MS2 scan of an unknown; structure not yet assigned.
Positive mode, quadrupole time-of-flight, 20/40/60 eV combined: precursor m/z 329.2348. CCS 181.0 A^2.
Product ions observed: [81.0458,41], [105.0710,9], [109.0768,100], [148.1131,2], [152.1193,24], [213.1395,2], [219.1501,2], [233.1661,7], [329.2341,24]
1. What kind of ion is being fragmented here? [M+H]+
2. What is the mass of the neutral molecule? 328.2263
3. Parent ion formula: C19H29N4O+
4. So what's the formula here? C19H28N4O
5. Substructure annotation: amide, tertiary amine, benzene ring, pyrazole
6. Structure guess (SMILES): CCN(Cc1cccc(C)c1)C(=O)CN(C)Cc1ccnn1CC
